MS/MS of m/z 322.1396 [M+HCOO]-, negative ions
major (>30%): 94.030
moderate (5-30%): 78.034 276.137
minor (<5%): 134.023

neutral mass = 277.1426
candidate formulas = C9H19F4N3O2 (+0.2 ppm), C9H20ClN7O (-1.4 ppm), C14H19N3O3 (-4.5 ppm), C15H17F2N3 (+8.5 ppm), C11H20FN3O4 (-8.6 ppm); 11 CHNOPSFCl formulas within 10 ppm
formula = C14H19N3O3
fragments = 276.137 C14H18N3O3-, 134.023 C7H4NO2-, 94.030 C5H4NO-, 78.034 C5H4N-
smiles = CNC(=O)C1CCCN(C(=O)COc2cccnc2)C1
name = N-methyl-1-[2-(pyridin-3-yloxy)acetyl]piperidine-3-carboxamide
instrument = Bruker timsTOF Pro 2
collision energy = stepped 20/40/60 eV
ccs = 174.9
